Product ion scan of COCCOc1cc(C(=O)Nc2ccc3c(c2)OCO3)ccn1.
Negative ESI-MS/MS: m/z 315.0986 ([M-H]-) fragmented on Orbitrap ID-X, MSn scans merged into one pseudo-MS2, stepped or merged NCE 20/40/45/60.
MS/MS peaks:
above 30% of base peak: 78.0349 [C5H4N-]; 134.0247 [C7H4NO2-]; 315.0987 [C16H15N2O5-]
5-30%: 41.9983 [CNO-]; 93.0216 [C5H3NO-]; 94.0297 [C5H4NO-]; 106.0298 [C6H4NO-]; 227.0460 [C12H7N2O3-]; 228.0538 [C12H8N2O3-]; 286.0958 [C15H14N2O4-]; 287.1037 [C15H15N2O4-]
below 5%: 107.0372 [C6H5NO-]
